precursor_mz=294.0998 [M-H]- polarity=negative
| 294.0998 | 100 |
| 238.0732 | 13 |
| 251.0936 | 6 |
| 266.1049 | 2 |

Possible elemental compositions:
C15H13N5O2 (+0.5 ppm), C7H14F5N5O2 (+1.1 ppm), C9H19Cl2N7 (-2.8 ppm), C10H14ClN9 (+3.4 ppm); 14 CHNOPSFCl formulas within 5 ppm
Formula:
C15H13N5O2
Can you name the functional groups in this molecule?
lactam, aniline nitrogen, benzene ring, pyrimidine
Molecular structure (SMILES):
c1(Nc2ncnc3[nH]ccc23)ccc2c(c1)NC(=O)C(C)O2
MS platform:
Orbitrap ID-X
Energy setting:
NCE 20%
